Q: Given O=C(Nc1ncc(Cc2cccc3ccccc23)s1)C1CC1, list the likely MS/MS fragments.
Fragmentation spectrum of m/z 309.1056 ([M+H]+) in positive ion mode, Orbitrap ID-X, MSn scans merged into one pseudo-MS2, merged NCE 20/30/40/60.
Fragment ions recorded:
+ below 5%: 164.0620,65.0385,291.0953 [C18H15N2S+],63.0228,197.0420
++ 5-30%: 165.0699,309.1056 [C18H17N2OS+],91.0540 [C7H7+]
+++ above 30% of base peak: 241.0795 [C14H13N2S+],141.0697 [C11H9+],115.0541
